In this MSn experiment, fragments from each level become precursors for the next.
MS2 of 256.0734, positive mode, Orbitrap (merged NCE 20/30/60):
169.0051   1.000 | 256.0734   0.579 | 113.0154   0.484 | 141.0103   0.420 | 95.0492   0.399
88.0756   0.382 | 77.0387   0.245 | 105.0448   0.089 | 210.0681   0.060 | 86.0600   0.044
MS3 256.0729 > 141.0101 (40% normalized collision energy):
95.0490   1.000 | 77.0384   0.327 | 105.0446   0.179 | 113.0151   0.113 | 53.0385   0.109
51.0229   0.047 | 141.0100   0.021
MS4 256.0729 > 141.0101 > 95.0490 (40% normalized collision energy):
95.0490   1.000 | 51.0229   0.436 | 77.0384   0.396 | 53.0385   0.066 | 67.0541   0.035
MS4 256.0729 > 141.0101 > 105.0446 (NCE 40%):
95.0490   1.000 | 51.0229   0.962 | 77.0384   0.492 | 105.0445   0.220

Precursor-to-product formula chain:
C12H15ClNO3+ -(C5H9NO2)-> C7H6ClO+
ADDUCT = [M+H]+
FORMULA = C12H14ClNO3
SMILES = O=C(O)C(c1ccc(Cl)cc1)N1CCOCC1
